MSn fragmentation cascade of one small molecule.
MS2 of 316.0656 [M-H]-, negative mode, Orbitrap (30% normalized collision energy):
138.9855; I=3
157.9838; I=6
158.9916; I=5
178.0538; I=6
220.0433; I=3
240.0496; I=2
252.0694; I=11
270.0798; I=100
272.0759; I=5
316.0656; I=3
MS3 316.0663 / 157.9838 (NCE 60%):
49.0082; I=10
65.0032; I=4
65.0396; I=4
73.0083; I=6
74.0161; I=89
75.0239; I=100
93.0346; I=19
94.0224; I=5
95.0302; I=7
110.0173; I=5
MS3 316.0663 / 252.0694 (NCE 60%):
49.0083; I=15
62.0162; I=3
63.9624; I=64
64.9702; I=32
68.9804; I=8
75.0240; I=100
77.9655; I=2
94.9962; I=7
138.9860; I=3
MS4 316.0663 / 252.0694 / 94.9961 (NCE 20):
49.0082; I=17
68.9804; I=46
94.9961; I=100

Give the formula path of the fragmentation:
C13H15FNO5S-, minus C7H12NO3 gives C6H3FO2S-
C13H15FNO5S-, minus CHFO2 gives C12H14NO3S-
Question: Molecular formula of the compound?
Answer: C13H16FNO5S
Question: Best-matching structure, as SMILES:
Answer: COC1CCN(S(=O)(=O)c2ccc(C(=O)O)cc2F)CC1
